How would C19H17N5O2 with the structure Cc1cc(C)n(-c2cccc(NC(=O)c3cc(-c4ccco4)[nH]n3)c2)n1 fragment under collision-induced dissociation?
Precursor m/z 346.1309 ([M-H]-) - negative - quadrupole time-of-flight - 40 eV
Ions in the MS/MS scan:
65.014 3 C3HN2-
92.015 100
105.046 11 C6H5N2-
133.041 58 C7H5N2O-
210.104 31 C13H12N3-
346.130 3 C19H16N5O2-
